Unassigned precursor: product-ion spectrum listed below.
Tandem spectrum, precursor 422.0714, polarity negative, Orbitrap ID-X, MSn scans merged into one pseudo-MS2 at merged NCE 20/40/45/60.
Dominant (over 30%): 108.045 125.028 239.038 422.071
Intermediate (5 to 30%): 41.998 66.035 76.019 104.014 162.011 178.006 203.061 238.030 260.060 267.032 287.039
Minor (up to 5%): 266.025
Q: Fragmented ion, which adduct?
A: [M-H]-
Q: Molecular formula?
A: C22H15ClFN3O3
Q: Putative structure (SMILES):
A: n1ccc(Oc2ccc(NC(=O)c3ccc(C)[nH]c3=O)cc2F)c2ccc(Cl)cc12
